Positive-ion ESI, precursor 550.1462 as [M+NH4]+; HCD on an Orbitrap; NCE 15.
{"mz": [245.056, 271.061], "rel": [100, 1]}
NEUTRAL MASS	532.1118
FORMULA	C27H20N2O10
CLASS	Benzene and substituted derivatives / Diphenylethers
GROUPS	ester, lactam, imide, aldehyde, phenol, methoxy, benzene ring
SMILES	COc1ccc(C(=O)OC2C=COC=C3C=C4C(=O)N(C)C(=O)C(=O)N4C32)cc1Oc1cc(C=O)ccc1O
NAME	Dethiosecoemestrin
